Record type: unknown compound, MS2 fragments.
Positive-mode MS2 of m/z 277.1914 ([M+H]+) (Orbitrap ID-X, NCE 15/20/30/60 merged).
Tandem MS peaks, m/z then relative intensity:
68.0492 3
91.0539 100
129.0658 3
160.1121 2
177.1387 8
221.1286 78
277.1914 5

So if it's [M+H]+, the molecule itself is 277.1914 - 1.0073 = 276.1841 Da.
My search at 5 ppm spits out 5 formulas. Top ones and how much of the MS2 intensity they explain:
C9H24N8S -1.2 ppm, 1%
C16H24N2O2 +1.3 ppm, 100%
C13H25FN2O3 -2.9 ppm, 3%
We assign C16H24N2O2, which fits the MS/MS peaks best (+1.3 ppm; RDBE = 6).
Subformula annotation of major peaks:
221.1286 C12H17N2O2+, loss of butene (C4H8)
177.1387 C11H17N2+, loss of a Boc group, as isobutene + CO2 (C5H8O2)
91.0539 C7H7+, loss of C9H18N2O2; benzyl/tropylium
Annotation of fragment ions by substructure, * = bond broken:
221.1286 *OC(=O)NC1CCN(Cc2ccccc2)C1
177.1387 *NC1CCN(Cc2ccccc2)C1
91.0539 *Cc1ccccc1
Match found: C16H24N2O2 / CC(C)(C)OC(=O)NC1CCN(Cc2ccccc2)C1
